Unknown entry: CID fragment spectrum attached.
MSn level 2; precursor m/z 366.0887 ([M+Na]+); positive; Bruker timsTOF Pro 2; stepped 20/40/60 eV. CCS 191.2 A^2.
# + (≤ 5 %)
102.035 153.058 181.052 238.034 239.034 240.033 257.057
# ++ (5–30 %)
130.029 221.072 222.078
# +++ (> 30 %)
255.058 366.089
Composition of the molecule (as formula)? C17H17N3O3S. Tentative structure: CN(C)C(=O)OCCn1nc(-c2cccs2)c2ccccc2c1=O.
